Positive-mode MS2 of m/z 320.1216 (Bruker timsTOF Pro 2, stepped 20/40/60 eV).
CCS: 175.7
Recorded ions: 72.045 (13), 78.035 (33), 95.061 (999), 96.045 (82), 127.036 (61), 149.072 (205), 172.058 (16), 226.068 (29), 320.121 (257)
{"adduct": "[M+H]+", "formula": "C16H15F2N3O2", "smiles": "c1cnccc1NC(=O)CCNC(=O)Cc1c(F)cccc1F"}
